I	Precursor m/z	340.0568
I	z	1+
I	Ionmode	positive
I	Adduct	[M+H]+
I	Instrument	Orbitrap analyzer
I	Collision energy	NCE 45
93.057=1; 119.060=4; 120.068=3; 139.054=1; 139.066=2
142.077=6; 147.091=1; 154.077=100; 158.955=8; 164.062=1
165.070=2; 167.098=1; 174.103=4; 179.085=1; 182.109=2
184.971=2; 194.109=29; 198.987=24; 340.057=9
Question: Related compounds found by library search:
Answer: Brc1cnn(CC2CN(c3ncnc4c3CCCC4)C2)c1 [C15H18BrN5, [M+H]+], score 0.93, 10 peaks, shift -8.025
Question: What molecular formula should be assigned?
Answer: C13H15BrFN5
Question: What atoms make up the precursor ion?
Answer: C13H16BrFN5+
Question: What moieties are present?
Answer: pyrazole; pyrimidine; aryl fluoride; aryl bromide
Question: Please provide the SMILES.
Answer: CCc1ncnc(N2CC(Cn3cc(Br)cn3)C2)c1F
Question: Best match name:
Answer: 4-{3-[(4-bromo-1H-pyrazol-1-yl)methyl]azetidin-1-yl}-6-ethyl-5-fluoropyrimidine
